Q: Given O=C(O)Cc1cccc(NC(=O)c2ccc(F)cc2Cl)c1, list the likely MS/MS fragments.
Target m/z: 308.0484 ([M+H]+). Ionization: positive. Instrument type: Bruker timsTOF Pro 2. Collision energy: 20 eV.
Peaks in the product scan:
262.0433 100 C14H10ClFNO+ | 132.0445 5 C8H6NO+
CCS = 163.8
